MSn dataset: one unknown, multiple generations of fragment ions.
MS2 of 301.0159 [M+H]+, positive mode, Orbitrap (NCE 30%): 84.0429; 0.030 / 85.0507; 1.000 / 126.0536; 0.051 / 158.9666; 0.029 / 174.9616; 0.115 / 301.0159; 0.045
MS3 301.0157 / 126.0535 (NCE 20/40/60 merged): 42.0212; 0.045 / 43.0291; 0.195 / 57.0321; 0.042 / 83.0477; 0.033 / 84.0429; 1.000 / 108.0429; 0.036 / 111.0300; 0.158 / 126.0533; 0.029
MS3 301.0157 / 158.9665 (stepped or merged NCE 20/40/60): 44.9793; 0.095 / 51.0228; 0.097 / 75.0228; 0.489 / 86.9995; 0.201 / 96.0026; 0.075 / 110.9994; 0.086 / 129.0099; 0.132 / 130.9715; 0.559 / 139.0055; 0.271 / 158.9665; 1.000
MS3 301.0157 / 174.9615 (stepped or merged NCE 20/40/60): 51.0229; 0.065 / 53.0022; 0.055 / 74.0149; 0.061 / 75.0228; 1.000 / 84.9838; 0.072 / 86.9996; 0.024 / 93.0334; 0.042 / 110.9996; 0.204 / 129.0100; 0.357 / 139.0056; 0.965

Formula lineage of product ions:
C10H10ClN4O3S+, minus C6H4ClO2S gives C4H6N4O+
C10H10ClN4O3S+, minus C4H6N4O2 gives C6H4ClOS+
C10H10ClN4O3S+, minus C4H6N4O gives C6H4ClO2S+
FORMULA	C10H9ClN4O3S
SMILES	O=C(CS(=O)(=O)c1ccc(Cl)cc1)Nc1ncn[nH]1
NAME	2-[(4-chlorophenyl)sulfonyl]-N-(1H-1,2,4-triazol-3-yl)acetamide
